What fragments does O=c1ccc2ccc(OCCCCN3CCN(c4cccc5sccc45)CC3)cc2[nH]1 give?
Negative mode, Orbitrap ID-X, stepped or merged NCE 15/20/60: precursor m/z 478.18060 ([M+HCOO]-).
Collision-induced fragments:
tall: m/z 159.03212, 432.17354 [C25H26N3O2S-]
medium: m/z 44.99764, 131.03725 [C8H5NO-], 160.03995
